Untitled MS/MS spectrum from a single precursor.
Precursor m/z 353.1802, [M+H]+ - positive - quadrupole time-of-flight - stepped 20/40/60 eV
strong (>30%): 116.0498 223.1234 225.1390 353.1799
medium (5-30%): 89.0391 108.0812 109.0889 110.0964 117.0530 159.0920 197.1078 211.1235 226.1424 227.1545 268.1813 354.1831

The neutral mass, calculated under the [M+H]+ assumption, is 353.1802 - 1.0073 = 352.1729 Da.
Candidates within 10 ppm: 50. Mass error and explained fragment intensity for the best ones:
C17H25FN4OS -1.1 ppm, 81%
C20H24N4S +2.1 ppm, 92%
C17H22F2N4O2 +5.2 ppm, 84%
C22H22F2N2 -6.2 ppm, 85%
C22H25ClN2 +6.5 ppm, 85%
Evidence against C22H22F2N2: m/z 268.1813 is matched only by C17H22N3+ from C20H24N4S.
Formula C20H24N4S matches the most product ion signal (+2.1 ppm, 11 rings plus double bonds).
Fragment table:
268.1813 C17H22N3+, loss of C3H3NS
225.1390 C15H17N2+, loss of C5H8N2S
223.1234 C15H15N2+, loss of C5H10N2S
211.1235 C14H15N2+, loss of C6H10N2S
197.1078 C13H13N2+, loss of C7H12N2S
159.0920 C10H11N2+, loss of C10H14N2S
116.0498 C8H6N+, loss of C12H19N3S
110.0964 C7H12N+, loss of C13H13N3S
109.0889 C7H11N+, loss of C13H14N3S
Substructures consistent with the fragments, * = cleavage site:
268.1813 *CN(C)C1CC12CCN(Cc1cccc(C#N)c1)CC2
225.1390 *C1CC12CCN(Cc1cccc(C#N)c1)CC2
223.1234 *C1CC12CCN(Cc1cccc(C#N)c1)CC2
211.1235 *CC1(*)CCN(Cc2cccc(C#N)c2)CC1
Annotated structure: 3-[(1-{methyl[(1,3-thiazol-2-yl)methyl]amino}-6-azaspiro[2.5]octan-6-yl)methyl]benzonitrile (C20H24N4S), CN(Cc1nccs1)C1CC12CCN(Cc1cccc(C#N)c1)CC2
